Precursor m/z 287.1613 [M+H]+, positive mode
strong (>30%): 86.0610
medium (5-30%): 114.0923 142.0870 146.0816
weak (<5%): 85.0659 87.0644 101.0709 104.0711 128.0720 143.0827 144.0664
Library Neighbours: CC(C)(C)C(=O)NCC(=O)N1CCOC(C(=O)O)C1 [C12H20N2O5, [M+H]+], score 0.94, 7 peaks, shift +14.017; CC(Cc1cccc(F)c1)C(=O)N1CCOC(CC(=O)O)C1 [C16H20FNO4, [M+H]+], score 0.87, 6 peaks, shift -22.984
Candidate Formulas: C16H21F3O (-1.5 ppm), C13H22N2O5 (+4.0 ppm), C12H23N4O2P (-6.4 ppm); 17 CHNOPSFCl formulas within 10 ppm
Formula: C13H22N2O5
Fragments: 146.0816 C6H12NO3+; 142.0870 C7H12NO2+; 114.0923 C6H12NO+; 86.0610 C4H8NO+; 85.0659 C5H9O+
Smiles: O1CCN(C(=O)CNC(=O)C(C)(C)C)C(CC(=O)O)C1
Name: 2-{4-[2-(2,2-dimethylpropanamido)acetyl]morpholin-3-yl}acetic acid
Instrument: Bruker timsTOF Pro 2
Collision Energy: 40 eV
